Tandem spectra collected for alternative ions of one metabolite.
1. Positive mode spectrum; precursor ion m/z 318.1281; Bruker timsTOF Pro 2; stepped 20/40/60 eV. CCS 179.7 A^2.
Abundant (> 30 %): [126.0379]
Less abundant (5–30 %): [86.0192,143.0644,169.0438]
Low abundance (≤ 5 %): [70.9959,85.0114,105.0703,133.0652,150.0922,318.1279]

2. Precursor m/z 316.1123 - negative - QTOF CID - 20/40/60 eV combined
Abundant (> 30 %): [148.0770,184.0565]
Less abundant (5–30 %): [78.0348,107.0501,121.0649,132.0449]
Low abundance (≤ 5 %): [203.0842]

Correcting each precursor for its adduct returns 317.1208 from 318.1281 as [M+H]+, 317.1196 from 316.1123 as [M-H]-.
Question: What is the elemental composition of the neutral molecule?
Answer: C16H19N3O2S
Question: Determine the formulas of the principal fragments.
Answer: from the [M-H]- precursor, 184.0565 C7H10N3OS-, 148.0770 C9H10NO-, 132.0449 C8H6NO-, 121.0649 C8H9O-, 107.0501 C7H7O-
Question: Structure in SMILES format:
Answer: Cc1nc(CNC(=O)NC2COc3ccccc3C2)sc1C
